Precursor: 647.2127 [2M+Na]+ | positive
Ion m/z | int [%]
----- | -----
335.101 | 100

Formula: C17H16N2O4
Fragments: 335.101 C17H16N2NaO4+
Instrument: Bruker timsTOF Pro 2
Collision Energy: 20 eV
Ccs: 255.5
